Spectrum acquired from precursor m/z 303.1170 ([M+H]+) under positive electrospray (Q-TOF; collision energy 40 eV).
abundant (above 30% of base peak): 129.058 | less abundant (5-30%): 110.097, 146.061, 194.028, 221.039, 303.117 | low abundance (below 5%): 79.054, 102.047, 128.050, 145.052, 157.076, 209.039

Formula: C16H18N2O2S
Structure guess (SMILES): O=S(=O)(c1ccc2ncccc2c1)N1CC2(CCCC2)C1
